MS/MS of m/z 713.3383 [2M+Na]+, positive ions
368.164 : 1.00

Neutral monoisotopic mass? 345.1740
Elemental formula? C20H24FNO3
IHD? 9
MS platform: Bruker timsTOF Pro 2
CE: 40 eV
Collision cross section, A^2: 274.0
